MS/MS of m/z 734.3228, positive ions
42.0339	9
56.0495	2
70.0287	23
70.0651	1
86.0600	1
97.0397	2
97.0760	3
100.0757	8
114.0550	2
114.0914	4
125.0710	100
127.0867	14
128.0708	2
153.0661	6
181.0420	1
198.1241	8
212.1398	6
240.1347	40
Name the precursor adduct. [M+H]+
What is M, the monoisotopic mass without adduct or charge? 733.3162
Elemental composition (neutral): C40H49Cl2N5O4
Any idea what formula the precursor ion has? C40H50Cl2N5O4+
What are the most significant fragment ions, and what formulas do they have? 240.1347 C11H18N3O3+, 125.0710 C6H9N2O+, 70.0287 C3H4NO+
Marker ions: 100.0757 = methylene-morpholinium
Structure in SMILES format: CCOc1cc(C(C)(C)C)ccc1C1=NC(C)(c2ccc(Cl)cc2)C(C)(c2ccc(Cl)cc2)N1C(=O)N1CCN(CC(=O)N2CCOCC2)CC1
Instrument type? Orbitrap ID-X, MSn scans merged into one pseudo-MS2
Collision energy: NCE 20/30/40/45/60 merged
